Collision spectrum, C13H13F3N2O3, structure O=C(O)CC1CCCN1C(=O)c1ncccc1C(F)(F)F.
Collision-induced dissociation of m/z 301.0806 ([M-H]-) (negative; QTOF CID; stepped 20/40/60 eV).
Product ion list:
strong (>30%): 146.022 [C6H3F3N-] 257.091 [C12H12F3N2O-]
medium (5-30%): 106.010 [C6HFN-] 126.015 [C6H2F2N-] 237.085 301.082 [C13H12F3N2O3-]
weak (<5%): 76.019 [C5H2N-] 86.004 [C6N-] 160.038
